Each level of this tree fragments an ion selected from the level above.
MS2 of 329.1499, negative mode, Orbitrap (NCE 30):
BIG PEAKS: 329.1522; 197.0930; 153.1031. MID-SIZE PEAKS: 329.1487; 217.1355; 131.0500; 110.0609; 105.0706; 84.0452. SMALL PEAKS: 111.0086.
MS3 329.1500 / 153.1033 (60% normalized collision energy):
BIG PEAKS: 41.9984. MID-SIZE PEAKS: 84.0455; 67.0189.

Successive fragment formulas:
C18H21N2O4-, minus C10H8O3 gives C8H13N2O-
{"adduct": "[M-H]-", "formula": "C18H22N2O4", "smiles": "Cc1ccc(CC(=O)N2CCN(C(=O)C3CC3C(=O)O)CC2)cc1"}
